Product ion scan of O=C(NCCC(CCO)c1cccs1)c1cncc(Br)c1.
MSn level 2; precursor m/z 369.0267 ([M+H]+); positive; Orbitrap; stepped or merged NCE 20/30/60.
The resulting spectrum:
369.0264 384 C15H18BrN2O2S+
183.9391 536 C6H3BrNO+
173.9545 242
155.9438 149 C5H3BrN+
151.0575 999 C9H11S+
123.0260 207 C7H7S+
117.0696 118
97.0103 151 C5H5S+
